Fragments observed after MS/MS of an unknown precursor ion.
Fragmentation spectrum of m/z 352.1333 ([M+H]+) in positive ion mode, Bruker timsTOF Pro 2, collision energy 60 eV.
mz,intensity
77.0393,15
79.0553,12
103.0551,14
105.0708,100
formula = C16H21N3O4S
groups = sulfonamide, benzene ring, morpholine
smiles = Cc1cccc(CS(=O)(=O)N2CC(C)OC(c3nc(C)no3)C2)c1
